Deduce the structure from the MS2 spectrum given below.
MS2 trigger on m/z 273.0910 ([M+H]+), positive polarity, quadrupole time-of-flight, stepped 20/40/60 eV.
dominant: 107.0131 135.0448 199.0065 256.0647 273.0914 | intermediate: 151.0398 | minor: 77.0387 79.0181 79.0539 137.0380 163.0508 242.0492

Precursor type [M+H]+; M(neutral) = 273.0910 - 1.0073 = 272.0837 Da.
Accurate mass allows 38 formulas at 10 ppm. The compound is C11H16N2O4S (+2.4 ppm, 5 rings plus double bonds).
How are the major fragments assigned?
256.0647 C11H14NO4S+, loss of ammonia (H3N)
199.0065 C8H7O4S+, loss of C3H10N2
137.0380 C3H9N2O2S+, loss of C8H8O2
135.0448 C8H7O2+, loss of C3H10N2O2S
107.0131 C6H3O2+, loss of C5H14N2O2S
The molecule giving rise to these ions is CN(CCN)S(=O)(=O)c1ccc2c(c1)OCCO2 (C11H16N2O4S).
